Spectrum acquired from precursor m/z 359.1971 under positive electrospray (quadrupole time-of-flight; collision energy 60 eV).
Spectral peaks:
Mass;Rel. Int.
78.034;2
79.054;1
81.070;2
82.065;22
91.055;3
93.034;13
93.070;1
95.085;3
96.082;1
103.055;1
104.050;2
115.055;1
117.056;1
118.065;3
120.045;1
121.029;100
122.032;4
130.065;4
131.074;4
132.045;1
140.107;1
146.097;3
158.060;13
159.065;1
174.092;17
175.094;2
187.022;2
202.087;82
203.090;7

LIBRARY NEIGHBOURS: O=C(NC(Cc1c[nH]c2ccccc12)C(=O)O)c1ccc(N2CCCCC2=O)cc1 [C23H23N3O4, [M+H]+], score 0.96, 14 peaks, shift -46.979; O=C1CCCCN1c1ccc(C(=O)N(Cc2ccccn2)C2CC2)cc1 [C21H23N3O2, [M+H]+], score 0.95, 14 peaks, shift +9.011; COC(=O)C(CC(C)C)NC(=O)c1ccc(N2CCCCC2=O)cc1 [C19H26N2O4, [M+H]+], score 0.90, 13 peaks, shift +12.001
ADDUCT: [M+H]+
NEUTRAL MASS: 358.1893
FORMULA: C20H26N2O4
FRAGMENTS: 202.087 C12H12NO2+; 174.092 C11H12NO+; 82.065 C5H8N+
RDBE: 9
SMILES: O=C(O)CCC1CCCN(C(=O)c2ccc(N3CCCCC3=O)cc2)C1
